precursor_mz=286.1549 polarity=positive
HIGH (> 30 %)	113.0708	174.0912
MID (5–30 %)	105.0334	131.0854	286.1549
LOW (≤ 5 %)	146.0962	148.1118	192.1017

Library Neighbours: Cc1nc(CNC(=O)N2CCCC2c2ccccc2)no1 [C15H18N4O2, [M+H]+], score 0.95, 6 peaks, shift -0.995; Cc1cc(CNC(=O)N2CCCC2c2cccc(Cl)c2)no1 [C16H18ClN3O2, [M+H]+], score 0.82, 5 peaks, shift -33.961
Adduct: [M+H]+
Formula: C16H19N3O2
Fragments: 174.0912 C11H12NO+; 131.0854 C10H11+; 113.0708 C5H9N2O+
Smiles: Cc1cc(CNC(=O)N2CCCC2c2ccccc2)no1
Name: N-[(5-methyl-1,2-oxazol-3-yl)methyl]-2-phenylpyrrolidine-1-carboxamide
Instrument: Orbitrap ID-X
Collision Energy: NCE 15
